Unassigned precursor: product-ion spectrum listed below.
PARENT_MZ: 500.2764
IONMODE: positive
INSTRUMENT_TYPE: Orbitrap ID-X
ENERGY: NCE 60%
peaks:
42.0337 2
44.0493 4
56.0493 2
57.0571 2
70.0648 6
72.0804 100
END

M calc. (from [M+H]+): 500.2764 - 1.0073 = 499.2691 Da
Of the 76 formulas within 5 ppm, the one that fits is C28H33N7O2 (-0.9 ppm, RDBE 16).
Subformula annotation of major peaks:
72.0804 C4H10N+, loss of C24H24N6O2
70.0648 C4H8N+, loss of C24H26N6O2
44.0493 C2H6N+, loss of C26H28N6O2
The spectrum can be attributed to osimertinib, C28H33N7O2, C=CC(=O)Nc1cc(Nc2nccc(-c3cn(C)c4ccccc34)n2)c(OC)cc1N(C)CCN(C)C.
Can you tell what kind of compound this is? N-alkylindoles
